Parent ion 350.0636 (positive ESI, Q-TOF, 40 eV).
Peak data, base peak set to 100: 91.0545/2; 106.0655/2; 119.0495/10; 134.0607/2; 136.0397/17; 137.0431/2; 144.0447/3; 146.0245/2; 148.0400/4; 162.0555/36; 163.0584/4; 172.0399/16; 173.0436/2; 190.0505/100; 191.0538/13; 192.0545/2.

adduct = [M+H]+
neutral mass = 349.0555
fragments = 190.0505 C10H8NO3+, 162.0555 C9H8NO2+, 136.0397 C7H6NO2+
formula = C15H15N3O3S2
rdbe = 10
smiles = CSc1sc(NC(=O)c2cccc3c2OC(C)C(=O)N3)nc1C
